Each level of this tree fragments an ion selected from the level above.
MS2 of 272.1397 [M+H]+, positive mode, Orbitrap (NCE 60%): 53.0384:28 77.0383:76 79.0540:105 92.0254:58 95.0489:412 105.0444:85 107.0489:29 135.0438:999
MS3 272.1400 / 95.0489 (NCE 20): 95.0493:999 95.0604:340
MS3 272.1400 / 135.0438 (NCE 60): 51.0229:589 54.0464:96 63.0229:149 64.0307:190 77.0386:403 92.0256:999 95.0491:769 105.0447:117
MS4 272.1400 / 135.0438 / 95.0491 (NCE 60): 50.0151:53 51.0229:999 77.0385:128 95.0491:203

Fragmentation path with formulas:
C15H18N3O2+, minus C9H11N3O gives C6H7O+
C15H18N3O2+, minus C7H11N3 gives C8H7O2+, minus C2O gives C6H7O+
formula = C15H17N3O2
smiles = COc1ccccc1C(=O)Nc1n[nH]c(C2CC2)c1C
